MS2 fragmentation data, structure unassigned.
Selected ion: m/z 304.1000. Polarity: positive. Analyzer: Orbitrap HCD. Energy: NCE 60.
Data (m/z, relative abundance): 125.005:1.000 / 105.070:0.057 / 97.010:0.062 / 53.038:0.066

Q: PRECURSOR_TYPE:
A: [M+H]+
Q: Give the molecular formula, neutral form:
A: C16H17NO3S
Q: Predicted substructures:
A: ester; amide; benzene ring; thiophene
Q: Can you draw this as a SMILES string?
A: Cc1cccc(CNC(=O)COC(=O)c2ccc(C)s2)c1
